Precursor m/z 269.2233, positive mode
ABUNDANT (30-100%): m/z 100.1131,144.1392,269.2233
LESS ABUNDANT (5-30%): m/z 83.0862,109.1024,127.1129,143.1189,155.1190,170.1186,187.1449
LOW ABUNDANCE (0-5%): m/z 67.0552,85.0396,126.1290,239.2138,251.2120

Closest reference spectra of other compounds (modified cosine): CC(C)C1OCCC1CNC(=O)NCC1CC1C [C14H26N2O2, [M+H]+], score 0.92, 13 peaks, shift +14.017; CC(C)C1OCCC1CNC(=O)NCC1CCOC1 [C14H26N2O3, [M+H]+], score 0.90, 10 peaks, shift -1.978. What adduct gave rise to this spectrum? [M+H]+. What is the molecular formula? C15H28N2O2. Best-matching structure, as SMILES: CCC1(CNC(=O)NCC2CCOC2C(C)C)CC1. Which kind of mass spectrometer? Bruker timsTOF Pro 2. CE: 20 eV. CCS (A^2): 167.9.
